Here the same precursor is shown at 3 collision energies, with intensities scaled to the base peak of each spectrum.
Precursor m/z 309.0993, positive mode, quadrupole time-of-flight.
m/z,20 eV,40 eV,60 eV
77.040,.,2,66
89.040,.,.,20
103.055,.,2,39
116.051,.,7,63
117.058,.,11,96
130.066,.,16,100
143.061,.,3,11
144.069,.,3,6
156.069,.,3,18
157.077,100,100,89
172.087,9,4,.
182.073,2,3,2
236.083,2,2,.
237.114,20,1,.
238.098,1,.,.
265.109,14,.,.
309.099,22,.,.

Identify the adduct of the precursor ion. [M+H]+. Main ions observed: 265.109 C15H13N4O+; 157.077 C10H9N2+; 156.069 C10H8N2+; 143.061 C9H7N2+; 77.040 C6H5+. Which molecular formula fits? C16H12N4O3. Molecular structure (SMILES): O=c1oc(-c2ccco2)nn1Cc1ccn(-c2ccccc2)n1.
